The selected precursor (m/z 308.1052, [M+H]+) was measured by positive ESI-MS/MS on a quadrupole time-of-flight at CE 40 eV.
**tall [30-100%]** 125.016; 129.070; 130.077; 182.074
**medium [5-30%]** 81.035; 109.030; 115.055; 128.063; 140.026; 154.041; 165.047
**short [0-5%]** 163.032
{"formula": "C16H18ClNO3", "smiles": "O=C(CC1COC(=O)C1)NC1(Cc2cccc(Cl)c2)CC1"}
